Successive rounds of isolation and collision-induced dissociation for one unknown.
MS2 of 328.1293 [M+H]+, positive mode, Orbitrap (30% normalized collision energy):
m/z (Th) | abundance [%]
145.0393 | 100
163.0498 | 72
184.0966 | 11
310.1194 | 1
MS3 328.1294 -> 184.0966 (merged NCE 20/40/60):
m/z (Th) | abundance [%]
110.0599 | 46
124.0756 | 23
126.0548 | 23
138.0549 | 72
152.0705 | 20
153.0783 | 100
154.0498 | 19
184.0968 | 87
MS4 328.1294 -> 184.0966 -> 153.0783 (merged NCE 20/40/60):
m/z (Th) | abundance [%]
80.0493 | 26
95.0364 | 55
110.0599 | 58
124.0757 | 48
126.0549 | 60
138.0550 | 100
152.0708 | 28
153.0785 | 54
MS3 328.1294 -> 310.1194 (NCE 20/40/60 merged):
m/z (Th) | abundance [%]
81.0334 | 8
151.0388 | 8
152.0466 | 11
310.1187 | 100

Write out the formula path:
C17H18N3O4+ -(C8H4N2O)-> C9H14NO3+ -(CH3O)-> C8H11NO2+
C17H18N3O4+ -(H2O)-> C17H16N3O3+
Neutral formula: C17H17N3O4. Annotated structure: COc1cc(NC(=O)c2n[nH]c3ccccc23)cc(OC)c1OC.
